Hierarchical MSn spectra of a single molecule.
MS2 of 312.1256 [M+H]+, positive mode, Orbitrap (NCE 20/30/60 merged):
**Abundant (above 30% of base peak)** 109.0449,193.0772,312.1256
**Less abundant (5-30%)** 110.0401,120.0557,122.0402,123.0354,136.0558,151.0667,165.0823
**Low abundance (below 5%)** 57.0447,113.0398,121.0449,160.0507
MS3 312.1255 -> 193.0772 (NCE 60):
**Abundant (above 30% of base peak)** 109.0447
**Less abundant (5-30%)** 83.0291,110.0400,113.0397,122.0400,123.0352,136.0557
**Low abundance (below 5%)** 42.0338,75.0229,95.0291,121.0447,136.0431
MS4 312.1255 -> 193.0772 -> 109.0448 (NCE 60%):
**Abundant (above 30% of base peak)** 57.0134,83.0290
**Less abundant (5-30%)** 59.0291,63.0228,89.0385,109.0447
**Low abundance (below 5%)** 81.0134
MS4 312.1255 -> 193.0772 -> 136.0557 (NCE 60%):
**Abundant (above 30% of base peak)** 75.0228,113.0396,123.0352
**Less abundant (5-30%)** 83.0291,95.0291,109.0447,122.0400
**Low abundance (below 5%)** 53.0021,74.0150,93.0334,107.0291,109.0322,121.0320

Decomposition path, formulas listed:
C16H15FN5O+ -(C6H5N3)-> C10H10FN2O+ -(C2H3NO)-> C8H7FN+
Q: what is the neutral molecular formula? C16H14FN5O. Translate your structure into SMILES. CC(=NNC(=O)Cn1nc2ccccc2n1)c1ccc(F)cc1.
